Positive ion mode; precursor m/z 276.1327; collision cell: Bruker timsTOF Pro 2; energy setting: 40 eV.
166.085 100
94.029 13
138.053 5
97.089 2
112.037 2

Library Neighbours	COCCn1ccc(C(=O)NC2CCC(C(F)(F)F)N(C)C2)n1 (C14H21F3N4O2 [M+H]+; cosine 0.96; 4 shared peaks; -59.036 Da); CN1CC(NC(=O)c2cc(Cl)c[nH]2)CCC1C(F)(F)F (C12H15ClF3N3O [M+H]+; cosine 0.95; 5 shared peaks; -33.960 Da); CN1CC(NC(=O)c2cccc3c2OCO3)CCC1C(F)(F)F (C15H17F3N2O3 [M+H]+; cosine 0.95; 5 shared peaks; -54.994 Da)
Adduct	[M+H]+
Neutral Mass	275.1245
Formula	C12H16F3N3O
Fragments	166.085 C7H11F3N+, 138.053 C5H7F3N+, 94.029 C5H4NO+
Smiles	C1(NC(=O)c2ccc[nH]2)CCC(C(F)(F)F)N(C)C1
